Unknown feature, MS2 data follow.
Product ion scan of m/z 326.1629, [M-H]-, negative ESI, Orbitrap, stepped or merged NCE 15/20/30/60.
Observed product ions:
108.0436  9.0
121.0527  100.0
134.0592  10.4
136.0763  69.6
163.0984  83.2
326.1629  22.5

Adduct [M-H]- -> M = 326.1629 + 1.0073 = 327.1702 Da
5 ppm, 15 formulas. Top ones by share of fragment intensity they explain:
C14H22FN5O3 -1.5 ppm, 100%
C17H21N5O2 +2.0 ppm, 100%
C12H22ClN9 +4.6 ppm, 63%
Rather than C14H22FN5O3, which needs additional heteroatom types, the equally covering C17H21N5O2 is selected (+2.0 ppm, RDBE 10).
Working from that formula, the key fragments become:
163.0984 C8H11N4-, loss of C9H9NO2
136.0763 C8H10NO-, loss of C9H10N4O
134.0592 C6H6N4-, loss of C11H14NO2
108.0436 C4H4N4-, loss of C13H16NO2
Rough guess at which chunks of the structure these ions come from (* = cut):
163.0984 *Nc1cnc(N2CCCC2)nc1
136.0763 *Nc1cc(C)ccc1OC
The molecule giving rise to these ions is COc1ccc(C)cc1NC(=O)Nc1cnc(N2CCCC2)nc1 (C17H21N5O2).
